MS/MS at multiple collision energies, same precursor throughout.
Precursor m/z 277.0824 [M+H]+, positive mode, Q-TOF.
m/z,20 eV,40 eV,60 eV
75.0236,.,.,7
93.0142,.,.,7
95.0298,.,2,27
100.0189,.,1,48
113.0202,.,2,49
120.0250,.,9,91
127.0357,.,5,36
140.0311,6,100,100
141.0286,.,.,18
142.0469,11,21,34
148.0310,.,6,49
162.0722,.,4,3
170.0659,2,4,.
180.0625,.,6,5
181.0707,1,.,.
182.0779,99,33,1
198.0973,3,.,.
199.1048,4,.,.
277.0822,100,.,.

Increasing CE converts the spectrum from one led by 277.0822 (C11H15F2N2O2S+) to one led by 140.0311 (C7H4F2N+).
Question: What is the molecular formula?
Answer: C11H14F2N2O2S
Question: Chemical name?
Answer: N-[1-(2,6-difluorophenyl)pyrrolidin-3-yl]methanesulfonamide
Question: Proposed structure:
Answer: CS(=O)(=O)NC1CCN(c2c(F)cccc2F)C1
